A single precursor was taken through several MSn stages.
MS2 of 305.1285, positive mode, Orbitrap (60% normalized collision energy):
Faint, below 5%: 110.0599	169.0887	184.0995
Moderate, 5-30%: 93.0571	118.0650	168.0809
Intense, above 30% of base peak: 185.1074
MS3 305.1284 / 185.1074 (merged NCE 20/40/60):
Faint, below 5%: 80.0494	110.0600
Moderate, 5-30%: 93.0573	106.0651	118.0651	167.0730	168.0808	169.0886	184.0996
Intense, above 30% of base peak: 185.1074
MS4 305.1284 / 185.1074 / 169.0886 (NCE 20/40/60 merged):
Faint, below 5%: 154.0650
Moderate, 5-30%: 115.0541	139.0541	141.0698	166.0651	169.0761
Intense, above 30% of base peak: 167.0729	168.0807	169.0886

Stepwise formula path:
C19H17N2O2+, minus C7H4O2 gives C12H13N2+, minus H2N gives C12H11N+
adduct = [M+H]+
formula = C19H16N2O2
smiles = O=C(Nc1ccc(Cc2ccncc2)cc1)c1ccccc1O
